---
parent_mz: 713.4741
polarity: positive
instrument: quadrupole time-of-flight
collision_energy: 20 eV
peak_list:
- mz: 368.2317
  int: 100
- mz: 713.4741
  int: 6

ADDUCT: [2M+Na]+
NEUTRAL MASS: 345.2416
FORMULA: C20H31N3O2
FRAGMENTS: 368.2317 C20H31N3NaO2+
